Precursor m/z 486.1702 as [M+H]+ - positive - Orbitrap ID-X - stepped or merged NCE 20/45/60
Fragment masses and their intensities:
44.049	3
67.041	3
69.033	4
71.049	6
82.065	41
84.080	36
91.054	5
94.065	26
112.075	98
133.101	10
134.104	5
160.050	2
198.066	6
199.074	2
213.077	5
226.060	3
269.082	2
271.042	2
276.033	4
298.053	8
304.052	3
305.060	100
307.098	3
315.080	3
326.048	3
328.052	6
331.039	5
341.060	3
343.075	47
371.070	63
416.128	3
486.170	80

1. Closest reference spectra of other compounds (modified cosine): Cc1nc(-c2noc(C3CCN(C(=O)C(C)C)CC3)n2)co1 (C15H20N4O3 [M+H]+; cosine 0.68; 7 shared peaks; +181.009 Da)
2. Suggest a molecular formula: C24H25ClFN5O3
3. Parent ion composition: C24H26ClFN5O3+
4. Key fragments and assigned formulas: 298.053 C16H10ClFN3+, 213.077 C11H9N4O+, 198.066 C11H8N3O+, 112.075 C6H10NO+, 94.065 C6H8N+, 84.080 C5H10N+, 82.065 C5H8N+, 71.049 C4H7O+
5. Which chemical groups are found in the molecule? amide; tertiary amine; aniline nitrogen; benzene ring; pyrimidine; aryl fluoride; aryl chloride
6. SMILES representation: C1OCCC1Oc1cc2ncnc(Nc3ccc(F)c(Cl)c3)c2cc1NC(=O)C=CCN(C)C
7. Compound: Afatinib
